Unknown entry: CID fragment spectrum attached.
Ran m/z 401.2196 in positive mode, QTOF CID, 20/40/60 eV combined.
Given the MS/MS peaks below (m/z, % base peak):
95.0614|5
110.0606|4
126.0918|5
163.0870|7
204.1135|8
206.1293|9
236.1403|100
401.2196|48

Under [M+H]+, neutral M equals 401.2196 - 1.0073 = 400.2123 Da.
80 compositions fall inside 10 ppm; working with C21H28N4O4 (+3.2 ppm; RDBE 10).
Product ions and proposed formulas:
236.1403 C12H18N3O2+, loss of C9H11NO2
206.1293 C11H16N3O+, loss of C10H13NO3
204.1135 C11H14N3O+, loss of C10H15NO3
163.0870 C9H11N2O+, loss of C12H18N2O3
126.0918 C7H12NO+, loss of C14H17N3O3
What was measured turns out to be COc1ccc(NC(=O)CCN2CCC(OC)(c3nc(C4CC4)no3)CC2)cc1, i.e. C21H28N4O4.
